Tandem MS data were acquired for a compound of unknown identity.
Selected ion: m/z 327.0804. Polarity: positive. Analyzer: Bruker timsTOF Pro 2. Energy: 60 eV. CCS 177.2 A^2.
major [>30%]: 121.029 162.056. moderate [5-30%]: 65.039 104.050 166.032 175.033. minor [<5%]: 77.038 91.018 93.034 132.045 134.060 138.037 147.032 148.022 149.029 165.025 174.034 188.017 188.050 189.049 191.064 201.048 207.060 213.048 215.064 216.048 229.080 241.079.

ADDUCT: [M+H]+
NEUTRAL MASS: 326.0725
PRECURSOR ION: C17H15N2O3S+
FRAGMENTS: 207.060 C10H11N2OS+; 175.033 C9H7N2S+; 121.029 C7H5O2+; 65.039 C5H5+
FORMULA: C17H14N2O3S
RDBE: 12
GROUPS: benzene ring, thiophene, pyrimidine
NAME: 12-(1,3-dioxaindan-5-yloxy)-10-methyl-7-thia-9,11-diazatricyclo[6.4.0.0,2,6]dodeca-1(12),2(6),8,10-tetraene
SMILES: Cc1nc(Oc2ccc3c(c2)OCO3)c2c3c(sc2n1)CCC3
